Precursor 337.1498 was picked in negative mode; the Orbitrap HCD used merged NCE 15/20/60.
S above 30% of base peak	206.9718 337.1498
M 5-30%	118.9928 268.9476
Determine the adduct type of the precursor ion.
[M+Cl]-
Formula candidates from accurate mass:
C15H24F2N2O2 (-0.6 ppm), C10H25ClF2N6 (+2.2 ppm), C10H22N8O3 (-3.6 ppm); 11 CHNOPSFCl formulas within 5 ppm
What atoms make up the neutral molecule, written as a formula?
C15H24F2N2O2
